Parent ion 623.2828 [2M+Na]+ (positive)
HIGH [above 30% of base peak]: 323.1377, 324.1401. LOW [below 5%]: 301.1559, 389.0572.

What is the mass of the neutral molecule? 300.1474
Based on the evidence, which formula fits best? C17H20N2O3
Calc. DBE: 9
Which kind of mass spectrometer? Bruker timsTOF Pro 2
Which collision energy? 20 eV
CCS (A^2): 226.3
